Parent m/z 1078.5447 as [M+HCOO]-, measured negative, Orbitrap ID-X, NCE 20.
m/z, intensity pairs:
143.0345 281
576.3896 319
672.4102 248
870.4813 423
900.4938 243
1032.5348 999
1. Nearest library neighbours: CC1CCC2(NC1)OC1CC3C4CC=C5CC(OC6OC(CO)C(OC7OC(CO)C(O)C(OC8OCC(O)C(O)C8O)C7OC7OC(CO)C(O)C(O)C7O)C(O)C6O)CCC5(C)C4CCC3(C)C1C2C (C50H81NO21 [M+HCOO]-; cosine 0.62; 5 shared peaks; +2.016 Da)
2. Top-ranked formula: C50H83NO21
3. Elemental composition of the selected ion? C51H84NO23-
4. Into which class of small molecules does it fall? Lipids and lipid-like molecules > Steroids and steroid derivatives > Steroidal glycosides
5. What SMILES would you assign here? CC1CCC2(NC1)OC1CC3C4CCC5CC(OC6OC(CO)C(OC7OC(CO)C(O)C(OC8OCC(O)C(O)C8O)C7OC7OC(CO)C(O)C(O)C7O)C(O)C6O)CCC5(C)C4CCC3(C)C1C2C
6. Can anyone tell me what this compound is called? Tomatine
7. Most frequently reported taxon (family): Solanaceae
